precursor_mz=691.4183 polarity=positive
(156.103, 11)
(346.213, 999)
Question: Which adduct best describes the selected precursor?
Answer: [2M+H]+
Question: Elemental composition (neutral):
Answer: C19H27N3O3
Question: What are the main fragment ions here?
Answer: 346.213 C19H28N3O3+
Question: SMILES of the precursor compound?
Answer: CCOC1CCN(C(=O)NC2CC(=O)N(Cc3ccccc3)C2)CC1
Question: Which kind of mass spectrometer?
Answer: Bruker timsTOF Pro 2
Question: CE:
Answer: 20 eV
Question: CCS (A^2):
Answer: 266.2
